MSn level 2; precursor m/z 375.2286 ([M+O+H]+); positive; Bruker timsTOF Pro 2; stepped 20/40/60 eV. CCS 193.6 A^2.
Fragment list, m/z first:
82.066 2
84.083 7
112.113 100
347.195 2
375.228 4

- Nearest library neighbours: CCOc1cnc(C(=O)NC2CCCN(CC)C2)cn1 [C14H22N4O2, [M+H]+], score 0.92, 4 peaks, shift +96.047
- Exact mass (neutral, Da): 358.2256
- Best-fit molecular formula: C21H30N2O3
- Formula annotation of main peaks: 112.113 C7H14N+
- What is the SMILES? CCN(CCOc1ccc2c(C)cc(=O)oc2c1)CC1CCCN1CC
